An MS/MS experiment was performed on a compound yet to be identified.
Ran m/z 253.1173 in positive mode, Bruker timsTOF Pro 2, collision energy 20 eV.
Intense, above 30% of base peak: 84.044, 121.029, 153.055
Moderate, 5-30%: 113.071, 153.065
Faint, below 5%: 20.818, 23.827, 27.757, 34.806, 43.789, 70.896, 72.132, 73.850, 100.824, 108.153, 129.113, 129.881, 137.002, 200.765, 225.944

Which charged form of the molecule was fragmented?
[M+H]+
Enter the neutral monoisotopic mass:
252.1110
Give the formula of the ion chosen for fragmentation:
C12H17N2O4+
Which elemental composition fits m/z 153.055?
C8H9O3+
What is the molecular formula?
C12H16N2O4
Q: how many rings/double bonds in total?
6
Top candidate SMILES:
COC(=O)c1cc(CNC(=O)N2CCC2)oc1C
